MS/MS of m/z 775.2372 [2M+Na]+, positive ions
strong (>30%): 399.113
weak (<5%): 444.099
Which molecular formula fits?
C19H18F2N2O4
What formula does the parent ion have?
C38H36F4N4NaO8+
Instrument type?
Bruker timsTOF Pro 2
Which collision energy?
60 eV
CCS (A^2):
265.7
